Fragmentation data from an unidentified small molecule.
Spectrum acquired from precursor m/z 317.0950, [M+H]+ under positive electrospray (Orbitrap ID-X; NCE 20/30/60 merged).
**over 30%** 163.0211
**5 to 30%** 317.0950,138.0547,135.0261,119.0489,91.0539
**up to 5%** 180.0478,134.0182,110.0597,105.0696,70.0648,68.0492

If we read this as [M+H]+, the neutral should be 317.0950 - 1.0073 = 316.0877 Da.
Candidate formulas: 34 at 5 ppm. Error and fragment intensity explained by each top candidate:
C11H17ClN6OS +1.3 ppm, 96%
C16H16N2O3S -1.4 ppm, 100%
C10H17N6O2PS +1.9 ppm, 100%
C9H13FN8O2S +3.5 ppm, 100%
C9H16N8OS2 -3.6 ppm, 96%
Candidate C16H16N2O3S preferred (-1.4 ppm, RDBE 10); candidates such as C10H17N6O2PS achieve the same coverage only with more heteroatom kinds.
Interpreting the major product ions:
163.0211 C9H7OS+, loss of C7H10N2O2
138.0547 C7H8NO2+, loss of C9H9NOS
135.0261 C8H7S+, loss of C8H10N2O3
134.0182 C8H6S+, loss of C8H11N2O3
68.0492 C4H6N+, loss of C12H11NO3S
Match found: C16H16N2O3S / Cc1noc(C)c1CC(=O)NCc1cc(-c2ccco2)cs1
